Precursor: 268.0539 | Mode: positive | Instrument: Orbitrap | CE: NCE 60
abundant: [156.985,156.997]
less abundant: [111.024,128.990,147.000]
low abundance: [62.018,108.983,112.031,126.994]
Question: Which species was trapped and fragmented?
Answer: [M+H-H2O]+
Question: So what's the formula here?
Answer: C13H13ClFNO3
Question: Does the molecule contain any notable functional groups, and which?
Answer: carboxylic acid, amide, benzene ring, piperidine, aryl fluoride, aryl chloride
Question: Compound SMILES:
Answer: c1(Cl)ccc(F)c(C(=O)N2CCCC(C(=O)O)C2)c1
